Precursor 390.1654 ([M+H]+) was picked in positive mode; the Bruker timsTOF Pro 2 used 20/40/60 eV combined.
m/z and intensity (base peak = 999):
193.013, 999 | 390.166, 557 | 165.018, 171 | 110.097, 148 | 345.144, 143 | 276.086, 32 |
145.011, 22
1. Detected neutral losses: CH3NO (formamide (or NH3 + CO)) to 345.144
2. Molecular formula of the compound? C20H24FN3O2S
3. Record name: 1-[1-(4-fluoro-3-methyl-1-benzothiophene-2-carbonyl)piperidin-4-yl]pyrrolidine-2-carboxamide
4. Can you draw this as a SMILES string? Cc1c(C(=O)N2CCC(N3CCCC3C(N)=O)CC2)sc2cccc(F)c12
